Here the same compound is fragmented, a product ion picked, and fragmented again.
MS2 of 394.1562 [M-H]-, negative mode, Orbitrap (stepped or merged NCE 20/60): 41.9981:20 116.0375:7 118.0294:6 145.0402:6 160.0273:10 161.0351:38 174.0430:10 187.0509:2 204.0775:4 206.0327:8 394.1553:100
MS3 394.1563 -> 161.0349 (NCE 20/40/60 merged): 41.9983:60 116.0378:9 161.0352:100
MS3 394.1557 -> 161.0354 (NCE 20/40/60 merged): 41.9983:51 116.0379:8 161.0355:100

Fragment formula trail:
C22H21FN3O3- -(C14H16FNO)-> C8H5N2O2-
C22H21FN3O3- -(C14H16FNO)-> C8H5N2O2-
Question: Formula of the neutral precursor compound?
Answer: C22H22FN3O3
Question: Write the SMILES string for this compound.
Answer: O=C(c1ccc(F)cc1)C1CCN(CCn2c(=O)[nH]c3ccccc3c2=O)CC1
Question: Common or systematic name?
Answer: Ketanserin
